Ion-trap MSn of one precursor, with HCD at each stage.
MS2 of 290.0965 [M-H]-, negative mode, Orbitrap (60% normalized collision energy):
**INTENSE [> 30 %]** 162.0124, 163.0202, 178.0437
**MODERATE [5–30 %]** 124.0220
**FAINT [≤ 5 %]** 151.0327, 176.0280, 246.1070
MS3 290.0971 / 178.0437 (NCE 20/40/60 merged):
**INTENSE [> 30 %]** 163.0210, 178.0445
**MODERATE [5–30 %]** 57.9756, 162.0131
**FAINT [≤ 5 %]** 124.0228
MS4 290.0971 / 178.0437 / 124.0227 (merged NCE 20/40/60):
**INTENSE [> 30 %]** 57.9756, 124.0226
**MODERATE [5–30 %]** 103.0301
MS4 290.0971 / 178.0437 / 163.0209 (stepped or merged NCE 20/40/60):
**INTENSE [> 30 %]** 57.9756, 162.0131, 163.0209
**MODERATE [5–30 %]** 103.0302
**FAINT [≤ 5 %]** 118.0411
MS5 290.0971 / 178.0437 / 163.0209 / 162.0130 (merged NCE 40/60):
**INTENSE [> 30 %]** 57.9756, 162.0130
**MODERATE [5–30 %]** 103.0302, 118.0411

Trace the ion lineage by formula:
C14H16N3O2S-, minus C6H8O2 gives C8H8N3S-, minus C2H2N2 gives C6H6NS-
C14H16N3O2S-, minus C6H8O2 gives C8H8N3S-, minus CH3 gives C7H5N3S-, minus H gives C7H4N3S-
Q: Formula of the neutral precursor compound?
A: C14H17N3O2S
Q: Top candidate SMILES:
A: CCc1cc2c(N3CC(C)C(C(=O)O)C3)ncnc2s1
